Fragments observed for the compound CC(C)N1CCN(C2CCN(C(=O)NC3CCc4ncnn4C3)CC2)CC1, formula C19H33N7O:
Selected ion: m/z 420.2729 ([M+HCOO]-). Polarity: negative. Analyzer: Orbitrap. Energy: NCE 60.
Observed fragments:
intense [30-100%]: m/z 44.9977
moderate [5-30%]: m/z 41.9981 [CNO-], 120.0563 [C6H6N3-]
faint [0-5%]: m/z 162.0414 [C6H4N5O-], 163.0621 [C7H7N4O-]
